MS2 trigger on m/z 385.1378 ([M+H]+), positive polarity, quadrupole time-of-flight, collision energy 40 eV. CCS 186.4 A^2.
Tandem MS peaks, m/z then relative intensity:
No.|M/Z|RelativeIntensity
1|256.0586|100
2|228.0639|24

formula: C18H19F3N2O4
groups: carboxylic acid, amide, lactam, benzene ring, piperidine, trifluoromethyl
smiles: O=C(O)C1CCCN(C(=O)c2cc(N3CCCC3=O)cc(C(F)(F)F)c2)C1
